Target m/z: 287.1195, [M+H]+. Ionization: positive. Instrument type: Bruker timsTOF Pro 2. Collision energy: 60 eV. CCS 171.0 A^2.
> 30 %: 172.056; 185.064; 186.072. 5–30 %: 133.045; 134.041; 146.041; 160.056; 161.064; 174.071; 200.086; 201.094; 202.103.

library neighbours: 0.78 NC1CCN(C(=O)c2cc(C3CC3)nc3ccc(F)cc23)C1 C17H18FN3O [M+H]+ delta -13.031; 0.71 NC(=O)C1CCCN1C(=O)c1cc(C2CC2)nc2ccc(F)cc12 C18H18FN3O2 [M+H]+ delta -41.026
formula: C16H15FN2O2
precursor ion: C16H16FN2O2+
fragments: 186.072 C12H9FN+, 185.064 C12H8FN+, 174.071 C11H9FN+, 172.056 C11H7FN+, 161.064 C10H8FN+, 160.056 C10H7FN+, 146.041 C9H5FN+
rdbe: 10
groups: amide, benzene ring, pyridine, aryl fluoride
smiles: O=C(NC1COC1)c1cc(C2CC2)nc2ccc(F)cc12
